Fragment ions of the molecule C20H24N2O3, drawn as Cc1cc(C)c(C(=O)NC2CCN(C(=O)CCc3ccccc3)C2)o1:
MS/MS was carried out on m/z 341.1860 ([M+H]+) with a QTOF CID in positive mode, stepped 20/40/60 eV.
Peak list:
[
m/z = 123.0445, ab = 100, annotation = C7H7O2+
m/z = 209.1290, ab = 52, annotation = C11H17N2O2+
m/z = 341.1867, ab = 39, annotation = C20H25N2O3+
m/z = 105.0704, ab = 17, annotation = C8H9+
m/z = 113.0716, ab = 7, annotation = C5H9N2O+
m/z = 91.0550, ab = 6, annotation = C7H7+
m/z = 70.0660, ab = 4, annotation = C4H8N+
m/z = 192.1022, ab = 3, annotation = C11H14NO2+
m/z = 245.1289, ab = 3, annotation = C14H17N2O2+
m/z = 77.0393, ab = 3, annotation = C6H5+
m/z = 163.0870, ab = 2, annotation = C9H11N2O+
]
